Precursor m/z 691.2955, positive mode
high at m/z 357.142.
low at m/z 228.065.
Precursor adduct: [2M+Na]+. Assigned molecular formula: C17H22N2O5. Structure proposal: CN(CC(=O)N1CCCC(C(=O)O)C1)C(=O)Cc1ccc(O)cc1. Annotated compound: 1-{2-[2-(4-hydroxyphenyl)-N-methylacetamido]acetyl}piperidine-3-carboxylic acid. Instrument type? Bruker timsTOF Pro 2. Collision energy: 20/40/60 eV combined. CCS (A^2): 237.0.
